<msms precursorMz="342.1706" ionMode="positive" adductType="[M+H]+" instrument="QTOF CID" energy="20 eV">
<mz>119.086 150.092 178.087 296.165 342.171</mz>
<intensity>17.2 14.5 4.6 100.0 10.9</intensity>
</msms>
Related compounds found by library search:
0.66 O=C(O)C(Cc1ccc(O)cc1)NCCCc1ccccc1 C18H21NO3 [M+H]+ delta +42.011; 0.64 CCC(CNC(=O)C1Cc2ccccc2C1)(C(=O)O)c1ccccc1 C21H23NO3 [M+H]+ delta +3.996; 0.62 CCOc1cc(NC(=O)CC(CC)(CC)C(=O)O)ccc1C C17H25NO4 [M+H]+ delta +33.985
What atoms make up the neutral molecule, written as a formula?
C20H23NO4
Give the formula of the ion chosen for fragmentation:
C20H24NO4+
Which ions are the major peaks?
296.165 C19H22NO2+; 150.092 C9H12NO+; 119.086 C9H11+
SMILES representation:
Cc1ccc(C(C)C(=O)Nc2ccc(C)c(OC(C)C(=O)O)c2)cc1
Q: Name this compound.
2-{2-methyl-5-[2-(4-methylphenyl)propanamido]phenoxy}propanoic acid
